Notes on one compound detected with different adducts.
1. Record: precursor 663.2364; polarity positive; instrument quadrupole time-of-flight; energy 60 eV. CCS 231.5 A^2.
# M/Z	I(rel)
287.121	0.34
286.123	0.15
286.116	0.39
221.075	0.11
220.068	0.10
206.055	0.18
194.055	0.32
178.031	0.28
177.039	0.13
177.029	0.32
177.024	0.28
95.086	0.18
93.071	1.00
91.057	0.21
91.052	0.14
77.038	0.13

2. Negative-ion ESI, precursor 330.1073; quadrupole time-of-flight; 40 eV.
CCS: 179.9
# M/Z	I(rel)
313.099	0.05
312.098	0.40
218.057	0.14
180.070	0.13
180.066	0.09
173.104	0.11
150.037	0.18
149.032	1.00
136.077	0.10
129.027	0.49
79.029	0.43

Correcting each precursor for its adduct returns 331.1146 from 663.2364 as [2M+H]+, 331.1146 from 330.1073 as [M-H]-.
formula: C14H16F3N3O3
fragments: from the [2M+H]+ precursor, 286.116 C13H15F3N3O+; 220.068 C11H8F2N3+; 95.086 C7H11+; 77.038 C6H5+
smiles: Cc1c(C(F)(F)F)n[nH]c1C(=O)NC1CC2CC(C(=O)O)CC21
